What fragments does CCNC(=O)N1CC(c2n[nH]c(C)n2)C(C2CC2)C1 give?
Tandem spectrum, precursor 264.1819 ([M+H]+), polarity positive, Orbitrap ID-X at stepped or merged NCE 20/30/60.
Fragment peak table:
strong (>30%): 219.1240 [C11H15N4O+] 264.1816 [C13H22N5O+]
medium (5-30%): 162.1025 [C9H12N3+] 190.0975 [C10H12N3O+] 176.1183 [C10H14N3+] 193.1447 [C10H17N4+] 110.0711 [C5H8N3+] 97.0632 [C4H7N3+] 84.0554 [C3H6N3+] 134.0711 [C7H8N3+] 67.0539 [C5H7+] 148.0868 [C8H10N3+] 164.1183 [C9H14N3+] 122.0711 [C6H8N3+] 114.0660
weak (<5%): 163.1103 [C9H13N3+] 93.0696 [C7H9+] 42.0337 [C2H4N+] 79.0539 [C6H7+] 160.0868 [C9H10N3+]
